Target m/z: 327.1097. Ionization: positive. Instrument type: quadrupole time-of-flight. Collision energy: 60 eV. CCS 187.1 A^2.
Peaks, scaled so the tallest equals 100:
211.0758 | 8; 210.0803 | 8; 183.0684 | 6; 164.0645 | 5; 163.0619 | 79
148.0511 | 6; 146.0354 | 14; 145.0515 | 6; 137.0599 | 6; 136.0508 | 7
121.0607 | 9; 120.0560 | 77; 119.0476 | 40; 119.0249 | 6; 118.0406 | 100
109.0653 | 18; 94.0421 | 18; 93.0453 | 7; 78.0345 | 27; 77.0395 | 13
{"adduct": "[M+H]+", "precursor_ion": "C16H15N4O4+", "diagnostic_ions": "77.0395 = phenyl", "formula": "C16H14N4O4", "smiles": "c1cc2nncn2cc1C(=O)NC(C(=O)O)c1ccc(OC)cc1"}
